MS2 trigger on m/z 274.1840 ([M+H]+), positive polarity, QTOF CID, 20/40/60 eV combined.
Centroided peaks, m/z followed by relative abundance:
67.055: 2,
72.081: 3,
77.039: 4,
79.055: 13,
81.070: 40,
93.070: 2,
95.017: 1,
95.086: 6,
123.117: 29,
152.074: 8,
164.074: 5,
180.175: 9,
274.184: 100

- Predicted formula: C14H27NO2S
- Substructure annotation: tertiary amine
- Which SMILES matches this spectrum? CCN(CCS(C)(=O)=O)CC1C(C)=CCCC1C
